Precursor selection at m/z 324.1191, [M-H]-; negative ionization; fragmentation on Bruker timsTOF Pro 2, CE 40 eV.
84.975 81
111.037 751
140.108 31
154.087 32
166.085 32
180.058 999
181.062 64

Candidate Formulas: C15H20FN3O2S (+1.1 ppm), C10H21ClFN7S (+3.7 ppm), C17H21ClFNO2 (+5.8 ppm), C8H17F2N9OS (+5.8 ppm), C12H21ClF5NO (+9.8 ppm); 45 CHNOPSFCl formulas within 10 ppm
Formula: C15H20FN3O2S
Groups: amide, thioether, pyridine, aryl fluoride
Smiles: CC(C)(C)CC(=O)N1CSCC1C(=O)Nc1ccc(F)cn1
